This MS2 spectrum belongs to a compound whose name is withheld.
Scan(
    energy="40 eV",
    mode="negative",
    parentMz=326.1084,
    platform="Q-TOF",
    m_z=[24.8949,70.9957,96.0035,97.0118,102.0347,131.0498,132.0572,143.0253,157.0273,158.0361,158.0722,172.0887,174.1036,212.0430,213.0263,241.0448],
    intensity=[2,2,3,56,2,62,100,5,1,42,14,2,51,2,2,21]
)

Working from [M-H]-: M = 326.1084 + 1.0073 = 327.1157 Da.
Got 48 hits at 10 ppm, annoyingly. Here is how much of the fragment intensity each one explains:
C16H17N5OS +0.9 ppm, 100%
C15H19ClFN3O2 +2.1 ppm, 99%
C13H18FN5O2S -2.6 ppm, 100%
C13H15F2N5O3 +4.2 ppm, 99%
Tied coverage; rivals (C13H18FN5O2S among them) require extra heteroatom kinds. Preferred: C16H17N5OS, +0.9 ppm, RDBE 11.
Peak-by-peak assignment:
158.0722 C9H8N3-, loss of C7H8N2OS
97.0118 C5H5S-, loss of C11H11N5O
These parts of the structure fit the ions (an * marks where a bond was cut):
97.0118 *c1sccc1C
Identification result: 3-methyl-N-{2-[1-(propan-2-yl)-1H-1,2,3,4-tetrazol-5-yl]phenyl}thiophene-2-carboxamide (C16H17N5OS) with SMILES Cc1ccsc1C(=O)Nc1ccccc1-c1nnnn1C(C)C.
